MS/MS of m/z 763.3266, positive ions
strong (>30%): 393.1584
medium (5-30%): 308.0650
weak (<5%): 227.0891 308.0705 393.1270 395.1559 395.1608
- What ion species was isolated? [2M+Na]+
- What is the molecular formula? C21H23FN2O3
- Which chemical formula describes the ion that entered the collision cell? C42H46F2N4NaO6+
- Fragment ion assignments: 393.1584 C21H23FN2NaO3+
- Instrument: Bruker timsTOF Pro 2
- Energy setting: 60 eV
- Collision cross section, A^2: 273.4
